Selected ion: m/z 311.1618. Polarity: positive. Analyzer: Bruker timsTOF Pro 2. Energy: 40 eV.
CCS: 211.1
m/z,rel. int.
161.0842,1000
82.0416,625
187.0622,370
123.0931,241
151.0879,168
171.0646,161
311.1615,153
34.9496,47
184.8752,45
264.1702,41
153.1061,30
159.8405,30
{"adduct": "[M+H]+", "formula": "C16H18N6O", "smiles": "Cc1nn(C)c(C)c1CC(=O)Nc1cc(-c2ccncc2)n[nH]1"}
